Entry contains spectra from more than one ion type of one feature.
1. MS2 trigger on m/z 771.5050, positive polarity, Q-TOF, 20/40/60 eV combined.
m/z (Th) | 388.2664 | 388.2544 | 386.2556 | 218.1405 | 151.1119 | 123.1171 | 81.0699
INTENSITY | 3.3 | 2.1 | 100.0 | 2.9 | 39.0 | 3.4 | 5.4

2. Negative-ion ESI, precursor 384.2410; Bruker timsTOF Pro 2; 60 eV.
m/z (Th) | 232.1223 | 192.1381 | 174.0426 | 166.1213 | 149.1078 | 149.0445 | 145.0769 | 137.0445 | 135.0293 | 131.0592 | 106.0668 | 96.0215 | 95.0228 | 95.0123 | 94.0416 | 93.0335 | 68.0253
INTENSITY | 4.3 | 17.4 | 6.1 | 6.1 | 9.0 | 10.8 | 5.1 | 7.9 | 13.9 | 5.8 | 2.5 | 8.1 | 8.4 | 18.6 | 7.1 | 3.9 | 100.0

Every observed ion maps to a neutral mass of 385.2489 from 771.5050 as [2M+H]+; 385.2483 from 384.2410 as [M-H]-.
Give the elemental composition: C21H31N5O2
Assign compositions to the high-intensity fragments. from the [M-H]- precursor, 192.1381 C12H18NO-, 149.1078 C9H13N2-, 149.0445 C6H5N4O-, 135.0293 C5H3N4O-, 68.0253 C2H2N3-
Report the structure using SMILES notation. O=C(NC1(C2CCN(C(=O)C3(C4CCCCC4)CC3)CC2)CC1)c1c[nH]nn1
